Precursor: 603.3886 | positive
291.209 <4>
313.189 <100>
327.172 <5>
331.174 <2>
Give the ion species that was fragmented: [2M+Na]+
Q: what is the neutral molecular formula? C17H26N2O2
Can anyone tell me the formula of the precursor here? C34H52N4NaO4+
Major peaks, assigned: 313.189 C17H26N2NaO2+
Instrument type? Bruker timsTOF Pro 2
Energy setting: 20 eV
CCS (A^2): 243.1
